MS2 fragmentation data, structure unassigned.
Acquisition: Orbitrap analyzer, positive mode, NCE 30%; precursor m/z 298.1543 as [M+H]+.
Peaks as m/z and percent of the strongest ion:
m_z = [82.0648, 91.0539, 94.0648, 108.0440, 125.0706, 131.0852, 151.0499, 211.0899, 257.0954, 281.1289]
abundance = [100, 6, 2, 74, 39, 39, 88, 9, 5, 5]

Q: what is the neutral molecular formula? C17H19N3O2. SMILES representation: n1(C)cc(C(N)=O)cc1C(=O)NCC1CC1c1ccccc1.
